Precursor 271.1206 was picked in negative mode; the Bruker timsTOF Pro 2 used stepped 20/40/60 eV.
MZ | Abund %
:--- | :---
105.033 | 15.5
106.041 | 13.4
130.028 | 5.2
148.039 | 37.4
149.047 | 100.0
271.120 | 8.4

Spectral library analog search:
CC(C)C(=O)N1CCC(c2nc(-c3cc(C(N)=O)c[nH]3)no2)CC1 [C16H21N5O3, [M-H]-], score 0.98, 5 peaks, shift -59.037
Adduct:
[M-H]-
Elemental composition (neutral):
C14H16N4O2
Does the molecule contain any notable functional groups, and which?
amide
Deduced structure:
NC(=O)c1c[nH]c(-c2noc(C3CC4CCC3C4)n2)c1
